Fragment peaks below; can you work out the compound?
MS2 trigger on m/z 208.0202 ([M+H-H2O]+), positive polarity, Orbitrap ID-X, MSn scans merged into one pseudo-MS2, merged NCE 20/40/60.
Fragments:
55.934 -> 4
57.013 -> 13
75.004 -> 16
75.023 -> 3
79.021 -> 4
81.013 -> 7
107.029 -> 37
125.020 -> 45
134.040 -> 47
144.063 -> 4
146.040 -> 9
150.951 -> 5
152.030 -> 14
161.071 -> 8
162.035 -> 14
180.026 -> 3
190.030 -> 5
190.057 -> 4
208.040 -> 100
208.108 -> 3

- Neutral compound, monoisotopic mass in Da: 225.0237
- Precursor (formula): C10H4F2NO2+
- How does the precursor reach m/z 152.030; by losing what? C2O2
- Suggest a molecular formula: C10H5F2NO3
- Sum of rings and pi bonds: 8
- Best-matching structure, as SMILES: [nH]1cc(C(=O)O)c(=O)c2cc(F)c(F)cc12
